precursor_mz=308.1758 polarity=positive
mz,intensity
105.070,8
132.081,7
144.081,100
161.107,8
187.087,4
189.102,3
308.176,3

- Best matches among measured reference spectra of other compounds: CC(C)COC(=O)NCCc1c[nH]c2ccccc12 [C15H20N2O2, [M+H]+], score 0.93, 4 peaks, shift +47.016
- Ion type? [M+H]+
- Formula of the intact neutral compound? C19H21N3O
- Interpreted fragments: 187.087 C11H11N2O+; 161.107 C10H13N2+; 144.081 C10H10N+; 132.081 C9H10N+; 105.070 C8H9+
- rdbe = 11
- Structure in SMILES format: CC(NC(=O)N1CCC2Cc3ncccc3C21)c1ccccc1
- Instrument: Orbitrap ID-X
- Which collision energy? 45% (normalized)
